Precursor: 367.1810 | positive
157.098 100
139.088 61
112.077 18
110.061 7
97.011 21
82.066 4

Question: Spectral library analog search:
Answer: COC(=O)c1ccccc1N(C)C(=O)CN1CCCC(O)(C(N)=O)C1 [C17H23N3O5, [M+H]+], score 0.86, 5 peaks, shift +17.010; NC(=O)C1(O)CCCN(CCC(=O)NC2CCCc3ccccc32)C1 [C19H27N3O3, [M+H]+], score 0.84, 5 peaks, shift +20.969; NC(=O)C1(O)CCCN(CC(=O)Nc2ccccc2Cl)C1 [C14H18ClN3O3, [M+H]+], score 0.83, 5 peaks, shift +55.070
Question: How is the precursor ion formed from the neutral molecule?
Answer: [M+H]+
Question: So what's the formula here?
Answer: C17H26N4O3S
Question: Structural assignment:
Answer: NC(=O)C1(O)CCCN(CC(=O)N2CCN(Cc3cccs3)CC2)C1
Question: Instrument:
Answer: Bruker timsTOF Pro 2
Question: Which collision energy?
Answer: 40 eV
Question: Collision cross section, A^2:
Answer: 195.1
